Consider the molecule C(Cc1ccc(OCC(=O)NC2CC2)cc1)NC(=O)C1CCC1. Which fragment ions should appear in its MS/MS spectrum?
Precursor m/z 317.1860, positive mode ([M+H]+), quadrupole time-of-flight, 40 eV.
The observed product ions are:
70.0652  33% [C4H8N+]
77.0384  9% [C6H5+]
79.0545  6% [C6H7+]
83.0491  9% [C5H7O+]
98.0605  24% [C5H8NO+]
103.0545  44% [C8H7+]
105.0702  40% [C8H9+]
120.0811  11% [C8H10N+]
121.0654  100% [C8H9O+]
132.0813  13% [C9H10N+]
133.0653  70% [C9H9O+]
135.0806  9% [C9H11O+]
150.0918  23% [C9H12NO+]
161.0598  9% [C10H9O2+]
161.0966  14%
218.1176  28% [C13H16NO2+]
Ion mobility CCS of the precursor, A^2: 172.3
